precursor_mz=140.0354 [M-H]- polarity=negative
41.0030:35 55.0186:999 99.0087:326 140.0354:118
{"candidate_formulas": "C6H7NO3 (+0.6 ppm), C4H9F2NS (+2.1 ppm)", "formula": "C6H7NO3", "precursor_ion": "C6H6NO3-", "rdbe": "4", "groups": "carboxylic acid", "smiles": "o1cc(CC(=O)O)c(C)n1", "instrument": "Orbitrap ID-X", "collision_energy": "merged NCE 15/20/60"}
